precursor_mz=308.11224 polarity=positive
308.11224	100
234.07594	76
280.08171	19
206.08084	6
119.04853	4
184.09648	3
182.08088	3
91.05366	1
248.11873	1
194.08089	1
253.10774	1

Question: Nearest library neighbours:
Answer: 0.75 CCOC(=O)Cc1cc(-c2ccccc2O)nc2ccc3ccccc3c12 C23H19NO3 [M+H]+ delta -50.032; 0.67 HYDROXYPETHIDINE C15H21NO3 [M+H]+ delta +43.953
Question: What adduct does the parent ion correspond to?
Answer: [M+H]+
Question: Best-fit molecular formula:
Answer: C15H17NO6
Question: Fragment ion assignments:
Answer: 280.08171 C13H14NO6+; 234.07594 C12H12NO4+; 206.08084 C11H12NO3+; 119.04853 C8H7O+
Question: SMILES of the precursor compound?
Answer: C(=O)(OCC)c1cc(-c2c(OC)cc(OC)cc2OC)no1
Question: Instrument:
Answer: Orbitrap ID-X
Question: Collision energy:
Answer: 20% (normalized)
